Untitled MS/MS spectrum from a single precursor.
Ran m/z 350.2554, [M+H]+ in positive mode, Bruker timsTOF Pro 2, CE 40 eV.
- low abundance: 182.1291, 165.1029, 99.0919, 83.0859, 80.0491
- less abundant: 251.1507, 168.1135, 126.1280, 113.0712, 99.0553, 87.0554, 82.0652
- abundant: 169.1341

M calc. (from [M+H]+): 350.2554 - 1.0073 = 349.2481 Da
11 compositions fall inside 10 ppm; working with C18H31N5O2 (+1.0 ppm; RDBE 6).
Going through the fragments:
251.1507 C12H19N4O2+, loss of C6H13N
169.1341 C9H17N2O+, loss of C9H15N3O
168.1135 C8H14N3O+, loss of C10H18N2O
126.1280 C8H16N+, loss of C10H16N4O2
99.0553 C4H7N2O+, loss of C14H25N3O
Product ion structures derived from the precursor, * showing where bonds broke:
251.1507 *CCNC(=O)N1CCN(Cc2cc(C)on2)CC1
169.1341 *C(=O)NCCN1CCCC(C)C1
168.1135 *CCNC(=O)N1CCN(C*)CC1
126.1280 *CCN1CCCC(C)C1
Answer: C18H31N5O2, Cc1cc(CN2CCN(C(=O)NCCN3CCCC(C)C3)CC2)no1
